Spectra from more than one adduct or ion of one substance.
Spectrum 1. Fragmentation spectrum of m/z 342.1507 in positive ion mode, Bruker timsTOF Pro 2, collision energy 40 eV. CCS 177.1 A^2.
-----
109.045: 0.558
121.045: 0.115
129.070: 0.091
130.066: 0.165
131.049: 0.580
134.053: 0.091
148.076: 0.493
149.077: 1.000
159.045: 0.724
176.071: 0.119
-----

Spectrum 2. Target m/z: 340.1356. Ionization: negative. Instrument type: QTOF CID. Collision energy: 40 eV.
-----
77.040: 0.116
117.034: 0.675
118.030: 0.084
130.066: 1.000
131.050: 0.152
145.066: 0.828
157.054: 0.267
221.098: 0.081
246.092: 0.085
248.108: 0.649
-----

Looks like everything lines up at 341.1434 from 342.1507 as [M+H]+; 341.1429 from 340.1356 as [M-H]- neutral.
Deduce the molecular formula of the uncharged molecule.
C20H20FNO3
Major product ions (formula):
from the [M-H]- precursor, 248.108 C17H14NO-; 157.054 C10H7NO-; 145.066 C10H9O-; 130.066 C9H8N-; 117.034 C8H5O-
Structure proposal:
O=C(CCc1ccccc1C(=O)O)NC1(c2ccccc2F)CCC1
